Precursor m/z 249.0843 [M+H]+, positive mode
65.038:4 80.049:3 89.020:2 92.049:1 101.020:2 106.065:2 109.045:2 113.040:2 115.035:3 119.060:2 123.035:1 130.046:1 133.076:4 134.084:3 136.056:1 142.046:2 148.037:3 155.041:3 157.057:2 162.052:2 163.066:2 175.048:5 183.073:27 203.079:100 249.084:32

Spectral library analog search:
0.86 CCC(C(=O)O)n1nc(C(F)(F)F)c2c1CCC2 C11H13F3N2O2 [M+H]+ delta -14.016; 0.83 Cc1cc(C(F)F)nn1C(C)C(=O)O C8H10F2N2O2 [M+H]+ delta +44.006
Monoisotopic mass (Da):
248.0773
What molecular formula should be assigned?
C10H11F3N2O2
RDBE:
5
Molecular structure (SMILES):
C(=O)(O)C(C)n1nc(C(F)(F)F)c2c1CCC2
Which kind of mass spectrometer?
Orbitrap ID-X, MSn scans merged into one pseudo-MS2
CE:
stepped or merged NCE 20/30/40/60
